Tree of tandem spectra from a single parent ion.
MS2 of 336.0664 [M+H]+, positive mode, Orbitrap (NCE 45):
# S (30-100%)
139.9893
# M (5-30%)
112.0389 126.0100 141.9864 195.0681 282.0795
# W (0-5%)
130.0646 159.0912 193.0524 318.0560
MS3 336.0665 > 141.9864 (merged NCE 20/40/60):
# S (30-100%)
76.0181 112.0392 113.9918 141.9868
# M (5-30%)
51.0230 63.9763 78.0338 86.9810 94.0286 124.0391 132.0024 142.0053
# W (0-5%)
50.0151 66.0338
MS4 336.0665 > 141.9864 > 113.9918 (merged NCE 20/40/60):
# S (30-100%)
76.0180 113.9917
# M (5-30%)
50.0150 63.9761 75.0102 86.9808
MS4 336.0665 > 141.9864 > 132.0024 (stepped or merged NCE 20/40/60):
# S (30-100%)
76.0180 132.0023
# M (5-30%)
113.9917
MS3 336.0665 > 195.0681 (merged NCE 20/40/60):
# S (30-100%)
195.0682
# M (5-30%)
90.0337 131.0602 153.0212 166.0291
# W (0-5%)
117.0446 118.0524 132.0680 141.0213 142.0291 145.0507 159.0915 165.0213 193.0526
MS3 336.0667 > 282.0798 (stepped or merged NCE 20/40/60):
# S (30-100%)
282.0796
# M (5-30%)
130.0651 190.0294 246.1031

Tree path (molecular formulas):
C16H16Cl2N3O+ -(C6H4ClNO)-> C10H12ClN2+
C16H16Cl2N3O+ -(ClH3O)-> C16H13ClN3+
- Candidate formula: C16H15Cl2N3O
- What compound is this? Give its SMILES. O=C(Nc1cccc(Cl)c1N1CCCC1)c1cccnc1Cl
